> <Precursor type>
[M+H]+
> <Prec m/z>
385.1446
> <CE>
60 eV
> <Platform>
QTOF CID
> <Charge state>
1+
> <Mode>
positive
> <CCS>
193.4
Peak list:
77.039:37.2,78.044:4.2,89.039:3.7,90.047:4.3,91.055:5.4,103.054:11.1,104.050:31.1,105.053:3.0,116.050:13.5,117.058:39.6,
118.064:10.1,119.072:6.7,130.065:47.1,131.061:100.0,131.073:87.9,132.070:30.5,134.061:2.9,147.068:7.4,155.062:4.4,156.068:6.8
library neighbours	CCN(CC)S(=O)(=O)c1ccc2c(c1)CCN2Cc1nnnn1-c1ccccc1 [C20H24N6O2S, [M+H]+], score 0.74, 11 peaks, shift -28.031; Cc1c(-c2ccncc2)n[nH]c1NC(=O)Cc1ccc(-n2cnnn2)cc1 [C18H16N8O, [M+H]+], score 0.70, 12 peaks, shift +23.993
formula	C18H20N6O2S
fragments	131.073 C9H9N+; 130.065 C9H8N+; 117.058 C8H7N+; 116.050 C8H6N+; 77.039 C6H5+
groups	aniline nitrogen, sulfonamide, benzene ring
smiles	CN(C)S(=O)(=O)c1ccc2c(c1)CCN2Cc1nnnn1-c1ccccc1
